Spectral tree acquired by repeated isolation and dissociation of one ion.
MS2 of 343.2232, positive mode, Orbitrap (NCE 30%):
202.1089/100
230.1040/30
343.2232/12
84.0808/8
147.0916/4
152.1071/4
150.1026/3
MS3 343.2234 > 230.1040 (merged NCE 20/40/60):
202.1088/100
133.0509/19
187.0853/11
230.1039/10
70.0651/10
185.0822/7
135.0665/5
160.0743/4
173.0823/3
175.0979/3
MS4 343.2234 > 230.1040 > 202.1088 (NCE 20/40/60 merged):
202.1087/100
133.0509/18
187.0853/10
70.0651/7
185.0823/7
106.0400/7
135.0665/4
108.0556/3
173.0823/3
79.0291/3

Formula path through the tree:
C18H27N6O+ -(C7H15N)-> C11H12N5O+ -(CO)-> C10H12N5+
{"adduct": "[M+H]+", "formula": "C18H26N6O", "smiles": "Cn1cnc2c(N3CCCC3C(=O)NCC3CCCCC3)ncnc21"}
